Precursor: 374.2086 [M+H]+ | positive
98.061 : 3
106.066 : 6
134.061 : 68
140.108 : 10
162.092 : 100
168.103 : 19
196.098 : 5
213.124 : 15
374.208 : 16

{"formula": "C20H27N3O4", "groups": "amide, pyridine, pyrrolidine", "smiles": "O=C(NC1CCCOC1c1ccncc1)C1CCC(C(=O)N2CCCC2)O1", "name": "(2S,5R)-N-[(2R,3S)-2-(pyridin-4-yl)oxan-3-yl]-5-(pyrrolidine-1-carbonyl)oxolane-2-carboxamide", "instrument": "Bruker timsTOF Pro 2", "collision_energy": "20/40/60 eV combined"}
